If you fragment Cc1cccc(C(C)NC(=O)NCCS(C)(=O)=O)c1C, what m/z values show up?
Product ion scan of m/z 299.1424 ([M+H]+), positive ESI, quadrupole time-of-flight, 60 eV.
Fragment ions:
79.0545:22 91.0547:73[C7H7+] 105.0704:100[C8H9+] 115.0551:53[C9H7+] 117.0701:51[C9H9+] 118.0779:37[C9H10+] 131.0860:44[C10H11+] 133.1014:51[C10H13+]
Ion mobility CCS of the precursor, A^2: 165.1
